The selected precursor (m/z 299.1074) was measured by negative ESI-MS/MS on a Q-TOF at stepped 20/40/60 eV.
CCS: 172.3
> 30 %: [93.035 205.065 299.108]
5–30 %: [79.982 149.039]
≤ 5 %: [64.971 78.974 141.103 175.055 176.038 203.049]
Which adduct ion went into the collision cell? [M-H]-. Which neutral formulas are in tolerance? C13H20N2O4S (+1.0 ppm), C21H16O2 (-1.2 ppm), C8H21ClN6O2S (+3.8 ppm), C13H20F4OS (-8.1 ppm); 45 CHNOPSFCl formulas within 10 ppm. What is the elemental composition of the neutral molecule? C13H20N2O4S. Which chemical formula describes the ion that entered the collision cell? C13H19N2O4S-. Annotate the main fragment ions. 205.065 C7H13N2O3S-, 203.049 C7H11N2O3S-, 149.039 C4H9N2O2S-, 93.035 C6H5O-, 79.982 H2NO2S-. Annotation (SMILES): NS(=O)(=O)C1CCN(CC(O)COc2ccccc2)C1.
